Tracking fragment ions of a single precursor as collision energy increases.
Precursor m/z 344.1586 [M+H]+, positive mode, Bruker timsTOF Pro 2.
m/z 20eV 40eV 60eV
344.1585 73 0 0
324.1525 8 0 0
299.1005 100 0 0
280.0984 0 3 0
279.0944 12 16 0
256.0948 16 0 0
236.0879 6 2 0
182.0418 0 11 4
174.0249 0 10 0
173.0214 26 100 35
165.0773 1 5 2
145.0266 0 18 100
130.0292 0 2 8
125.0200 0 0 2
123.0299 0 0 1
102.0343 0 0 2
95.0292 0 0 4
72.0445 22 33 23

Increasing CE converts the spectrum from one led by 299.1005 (C14H14F3N2O2+) to one led by 145.0266 (C7H4F3+).
FRAGMENTS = 299.1005 C14H14F3N2O2+; 279.0944 C14H13F2N2O2+; 256.0948 C13H13F3NO+; 173.0214 C8H4F3O+; 145.0266 C7H4F3+; 72.0445 C3H6NO+
FORMULA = C16H20F3N3O2
NAME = 3,3-dimethyl-1-{1-[2-(trifluoromethyl)benzoyl]piperidin-4-yl}urea
SMILES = CN(C)C(=O)NC1CCN(C(=O)c2ccccc2C(F)(F)F)CC1
